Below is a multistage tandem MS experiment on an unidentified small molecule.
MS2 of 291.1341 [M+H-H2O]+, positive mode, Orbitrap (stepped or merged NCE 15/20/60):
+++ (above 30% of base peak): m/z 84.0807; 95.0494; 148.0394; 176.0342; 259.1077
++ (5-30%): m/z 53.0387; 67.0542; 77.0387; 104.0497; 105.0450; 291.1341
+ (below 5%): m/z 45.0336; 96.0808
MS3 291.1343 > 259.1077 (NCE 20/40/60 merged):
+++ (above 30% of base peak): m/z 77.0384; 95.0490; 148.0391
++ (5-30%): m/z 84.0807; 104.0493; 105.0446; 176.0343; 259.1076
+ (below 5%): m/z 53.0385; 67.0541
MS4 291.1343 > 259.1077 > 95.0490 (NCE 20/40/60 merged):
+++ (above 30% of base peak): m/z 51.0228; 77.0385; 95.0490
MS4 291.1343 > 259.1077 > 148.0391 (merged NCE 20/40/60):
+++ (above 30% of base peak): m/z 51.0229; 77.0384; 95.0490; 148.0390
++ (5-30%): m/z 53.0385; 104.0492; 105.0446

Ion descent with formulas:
C15H19N2O4+ -(CH4O)-> C14H15N2O3+ -(C8H8N2O2)-> C6H7O+
C15H19N2O4+ -(CH4O)-> C14H15N2O3+ -(C6H9NO)-> C8H6NO2+
formula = C15H20N2O5
smiles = COCCC(C)(O)CNC(=O)Cn1c(=O)oc2ccccc21
